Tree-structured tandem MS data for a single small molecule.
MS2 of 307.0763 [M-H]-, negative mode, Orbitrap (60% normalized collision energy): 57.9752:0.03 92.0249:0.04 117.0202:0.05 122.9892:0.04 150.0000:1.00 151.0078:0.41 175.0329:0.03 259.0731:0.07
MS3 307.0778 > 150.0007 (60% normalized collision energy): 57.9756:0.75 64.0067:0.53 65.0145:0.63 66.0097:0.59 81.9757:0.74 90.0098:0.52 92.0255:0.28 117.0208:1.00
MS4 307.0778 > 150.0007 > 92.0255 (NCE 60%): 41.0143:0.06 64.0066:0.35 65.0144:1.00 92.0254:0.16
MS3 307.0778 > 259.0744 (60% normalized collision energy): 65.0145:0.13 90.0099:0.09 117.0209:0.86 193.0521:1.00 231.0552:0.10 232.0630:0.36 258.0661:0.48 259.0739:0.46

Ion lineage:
C15H11N6S- -(C10H9N2)-> C5H2N4S-
C15H11N6S- -(CH4S)-> C14H7N6-
{"formula": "C15H12N6S", "name": "2-methyl-3-[(9H-purin-6-ylsulfanyl)methyl]quinoxaline", "smiles": "c1cccc2nc(CSc3ncnc4nc[nH]c34)c(C)nc12"}
